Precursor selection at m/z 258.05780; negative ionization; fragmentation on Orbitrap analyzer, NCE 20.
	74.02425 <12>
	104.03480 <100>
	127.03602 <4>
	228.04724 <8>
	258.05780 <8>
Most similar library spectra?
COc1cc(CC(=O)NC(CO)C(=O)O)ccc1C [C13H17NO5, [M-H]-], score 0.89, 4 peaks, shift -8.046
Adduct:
[M-H]-
What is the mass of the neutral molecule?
259.0656
Chemical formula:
C11H11F2NO4
Do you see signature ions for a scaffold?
74.02425 = glycinate
rdbe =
6
Structure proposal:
O=C(Cc1ccc(F)c(F)c1)NC(CO)C(=O)O
